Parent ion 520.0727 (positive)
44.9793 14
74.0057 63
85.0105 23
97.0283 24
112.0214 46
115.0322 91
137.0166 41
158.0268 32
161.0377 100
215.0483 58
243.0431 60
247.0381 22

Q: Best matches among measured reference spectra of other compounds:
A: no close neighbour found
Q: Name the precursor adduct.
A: [M+H]+
Q: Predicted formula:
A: C16H21N7O7S3
Q: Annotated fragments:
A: 161.0377 C5H9N2O2S+, 115.0322 C4H7N2S+, 74.0057 C2H4NS+
Q: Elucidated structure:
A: COC1(NC(=O)CSCC(N)C(=O)O)C(=O)N2C(C(=O)O)=C(CSc3nnnn3C)CSC21
Q: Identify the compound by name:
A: Cefminox
Q: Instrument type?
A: Orbitrap ID-X, MSn scans merged into one pseudo-MS2
Q: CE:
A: stepped or merged NCE 20/30/40/60
